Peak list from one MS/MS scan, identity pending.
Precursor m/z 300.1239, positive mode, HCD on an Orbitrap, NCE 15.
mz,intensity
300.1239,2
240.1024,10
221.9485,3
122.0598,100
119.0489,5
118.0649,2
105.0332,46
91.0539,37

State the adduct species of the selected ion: [M+H]+. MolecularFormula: C17H17NO4. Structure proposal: COC(=O)C(O)C(NC(=O)c1ccccc1)c1ccccc1.
